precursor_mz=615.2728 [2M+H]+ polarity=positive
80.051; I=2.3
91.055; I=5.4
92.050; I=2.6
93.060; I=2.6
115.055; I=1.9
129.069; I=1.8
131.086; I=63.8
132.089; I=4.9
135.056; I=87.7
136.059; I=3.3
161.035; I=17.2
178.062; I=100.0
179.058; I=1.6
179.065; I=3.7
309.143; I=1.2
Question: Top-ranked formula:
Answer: C18H17N3O2
Question: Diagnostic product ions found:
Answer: 91.055 = benzyl/tropylium
Question: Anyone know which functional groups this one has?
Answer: amide; benzene ring; imidazole
Question: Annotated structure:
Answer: CC1(NC(=O)c2ccc3[nH]c(=O)[nH]c3c2)Cc2ccccc2C1
Question: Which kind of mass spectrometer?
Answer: Bruker timsTOF Pro 2
Question: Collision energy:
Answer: 60 eV
Question: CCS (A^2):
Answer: 223.9
